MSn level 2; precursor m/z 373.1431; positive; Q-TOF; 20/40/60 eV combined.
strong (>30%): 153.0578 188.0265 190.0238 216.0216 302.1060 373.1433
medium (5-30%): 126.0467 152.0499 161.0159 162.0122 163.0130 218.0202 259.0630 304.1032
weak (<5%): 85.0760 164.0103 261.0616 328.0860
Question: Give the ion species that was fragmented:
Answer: [M+H]+
Question: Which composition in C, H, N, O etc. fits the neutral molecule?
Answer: C19H21ClN4O2
Question: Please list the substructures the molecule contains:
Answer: amide; urea; benzene ring; pyridine; piperazine; aryl chloride
Question: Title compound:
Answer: 4-[5-(4-chlorophenyl)pyridine-3-carbonyl]-N-ethylpiperazine-1-carboxamide
Question: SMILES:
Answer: C(=O)(c1cncc(-c2ccc(Cl)cc2)c1)N1CCN(C(=O)NCC)CC1
